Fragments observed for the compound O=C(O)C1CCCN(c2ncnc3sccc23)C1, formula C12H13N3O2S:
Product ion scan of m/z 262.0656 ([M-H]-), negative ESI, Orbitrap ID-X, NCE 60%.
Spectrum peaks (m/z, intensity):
95.9911=6 123.0019=13 150.0128=100(C6H4N3S-) 218.0757=5(C11H12N3S-)
